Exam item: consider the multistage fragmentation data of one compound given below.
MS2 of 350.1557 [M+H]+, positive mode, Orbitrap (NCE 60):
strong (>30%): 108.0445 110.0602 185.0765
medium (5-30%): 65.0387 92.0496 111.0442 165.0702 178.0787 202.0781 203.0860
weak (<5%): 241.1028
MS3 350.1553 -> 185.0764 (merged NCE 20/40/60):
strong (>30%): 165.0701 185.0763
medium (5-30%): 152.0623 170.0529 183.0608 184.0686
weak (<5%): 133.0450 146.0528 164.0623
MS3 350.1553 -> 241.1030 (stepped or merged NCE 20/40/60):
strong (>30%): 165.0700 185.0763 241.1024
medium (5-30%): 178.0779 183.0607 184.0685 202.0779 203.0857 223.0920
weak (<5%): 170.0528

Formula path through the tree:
C22H21FNO2+ -(C9H11NO2)-> C13H10F+
C22H21FNO2+ -(C6H7NO)-> C16H14FO+
Formula: C22H20FNO2
Class: Benzenoids > Benzene and substituted derivatives > Biphenyls and derivatives
Smiles: c1(F)ccccc1-c1ccc(CCCC(=O)Nc2ccc(O)cc2)cc1
Name: CMPD1
